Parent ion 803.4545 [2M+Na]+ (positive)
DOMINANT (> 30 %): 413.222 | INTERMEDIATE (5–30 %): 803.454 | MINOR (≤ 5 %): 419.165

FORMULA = C22H31FN2O3
FRAGMENTS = 413.222 C22H31FN2NaO3+
INSTRUMENT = Bruker timsTOF Pro 2
COLLISION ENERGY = 20 eV
CCS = 281.1
